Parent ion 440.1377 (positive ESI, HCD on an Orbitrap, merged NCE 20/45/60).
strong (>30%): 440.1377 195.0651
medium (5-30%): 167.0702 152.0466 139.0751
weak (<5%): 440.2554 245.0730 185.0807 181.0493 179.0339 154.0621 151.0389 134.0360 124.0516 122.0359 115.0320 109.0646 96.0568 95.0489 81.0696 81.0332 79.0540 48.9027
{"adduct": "[M+H]+", "formula": "C21H21N5O4S", "fragments": "195.0651 C10H11O4+; 167.0702 C9H11O3+; 152.0466 C8H8O3+; 139.0751 C8H11O2+; 79.0540 C6H7+", "smiles": "CCc1nnc2sc(-c3ccc(NC(=O)c4cc(OC)c(OC)c(OC)c4)cc3)nn12", "name": "N-[4-(3-ethyl[1,2,4]triazolo[3,4-b][1,3,4]thiadiazol-6-yl)phenyl]-3,4,5-trimethoxybenzamide"}
